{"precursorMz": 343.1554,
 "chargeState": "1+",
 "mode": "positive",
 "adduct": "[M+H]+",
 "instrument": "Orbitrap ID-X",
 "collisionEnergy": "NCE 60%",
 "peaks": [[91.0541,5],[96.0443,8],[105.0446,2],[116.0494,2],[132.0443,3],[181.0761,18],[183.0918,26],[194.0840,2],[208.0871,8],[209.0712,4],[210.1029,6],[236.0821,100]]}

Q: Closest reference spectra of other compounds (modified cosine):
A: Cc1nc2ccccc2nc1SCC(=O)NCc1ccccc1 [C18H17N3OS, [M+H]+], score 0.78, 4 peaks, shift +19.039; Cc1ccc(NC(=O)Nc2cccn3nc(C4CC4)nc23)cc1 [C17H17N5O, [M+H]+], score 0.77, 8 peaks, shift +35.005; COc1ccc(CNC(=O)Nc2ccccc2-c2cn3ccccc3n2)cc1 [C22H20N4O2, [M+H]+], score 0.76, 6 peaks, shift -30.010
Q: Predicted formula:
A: C21H18N4O
Q: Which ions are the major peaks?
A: 236.0821 C14H10N3O+; 210.1029 C13H12N3+; 208.0871 C13H10N3+
Q: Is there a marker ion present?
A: 91.0541 = benzyl/tropylium
Q: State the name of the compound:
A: 1-BENZYL-3-{2-PHENYLIMIDAZO[1,2-A]PYRIDIN-3-YL}UREA
Q: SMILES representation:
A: c1(NC(=O)NCc2ccccc2)c(-c2ccccc2)nc2ccccn12
